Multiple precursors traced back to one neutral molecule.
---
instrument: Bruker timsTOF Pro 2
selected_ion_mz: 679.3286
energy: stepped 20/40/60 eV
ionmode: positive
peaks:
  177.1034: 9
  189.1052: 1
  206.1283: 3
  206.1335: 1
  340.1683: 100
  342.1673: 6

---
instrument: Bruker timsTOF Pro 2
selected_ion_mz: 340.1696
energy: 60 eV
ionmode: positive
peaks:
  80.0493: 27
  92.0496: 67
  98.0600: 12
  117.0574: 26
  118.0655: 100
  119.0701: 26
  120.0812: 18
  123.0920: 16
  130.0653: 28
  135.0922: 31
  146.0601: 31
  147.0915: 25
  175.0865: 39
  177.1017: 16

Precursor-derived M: 339.1607 from 679.3286 as [2M+H]+, 339.1623 from 340.1696 as [M+H]+.
Which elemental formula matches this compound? C16H25N3O3S. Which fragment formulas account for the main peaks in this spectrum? from the [M+H]+ precursor, 175.0865 C10H11N2O+, 146.0601 C9H8NO+, 135.0922 C8H11N2+, 118.0655 C8H8N+, 92.0496 C6H6N+. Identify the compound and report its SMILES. CN1C(=O)CC(CNS(=O)(=O)CC(C)(C)C)C1c1cccnc1.
